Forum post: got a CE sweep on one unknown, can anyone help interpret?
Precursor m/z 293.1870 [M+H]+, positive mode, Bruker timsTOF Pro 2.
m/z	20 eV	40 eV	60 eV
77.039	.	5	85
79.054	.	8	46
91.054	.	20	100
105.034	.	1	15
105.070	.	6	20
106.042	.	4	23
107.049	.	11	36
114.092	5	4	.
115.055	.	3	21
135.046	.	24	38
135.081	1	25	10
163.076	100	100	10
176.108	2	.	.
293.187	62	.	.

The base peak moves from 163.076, C10H11O2+, at the lowest energy to 91.054, C7H7+, at the highest.
1. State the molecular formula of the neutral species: C16H24N2O3
2. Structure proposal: CCOc1cc(C(=O)NCC2CN(C)CCO2)ccc1C
